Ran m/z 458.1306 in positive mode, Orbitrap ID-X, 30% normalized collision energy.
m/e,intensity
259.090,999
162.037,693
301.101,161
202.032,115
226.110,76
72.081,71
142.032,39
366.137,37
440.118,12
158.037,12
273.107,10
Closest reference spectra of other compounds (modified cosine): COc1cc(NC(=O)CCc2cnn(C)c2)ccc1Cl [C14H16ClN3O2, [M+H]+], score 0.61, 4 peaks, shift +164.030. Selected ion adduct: [M+H]+. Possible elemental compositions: C23H24ClN3O3S (+1.4 ppm), C22H29Cl2NO3S (-2.6 ppm), C21H20F5N3OS (-3.1 ppm), C20H23Cl2F2N5O (-3.2 ppm), C20H22ClF2N3O5 (+3.8 ppm); 147 CHNOPSFCl formulas within 5 ppm. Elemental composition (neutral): C23H24ClN3O3S. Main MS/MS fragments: 301.101 C16H17N2O2S+, 259.090 C14H15N2OS+, 202.032 C11H8NOS+, 162.037 C9H8NS+, 72.081 C4H10N+. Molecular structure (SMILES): c1c(SCC(=O)Nc2cc(Cl)ccc2OC)c2ccccc2n1CC(=O)N1CCCC1.
